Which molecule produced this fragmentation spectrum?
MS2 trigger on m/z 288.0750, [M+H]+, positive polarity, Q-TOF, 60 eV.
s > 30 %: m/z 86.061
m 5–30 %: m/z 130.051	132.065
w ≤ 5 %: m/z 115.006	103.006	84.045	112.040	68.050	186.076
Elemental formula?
C11H14ClN3O4
Structure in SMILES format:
O=C(O)C1COCCN1C(=O)CCn1cc(Cl)cn1
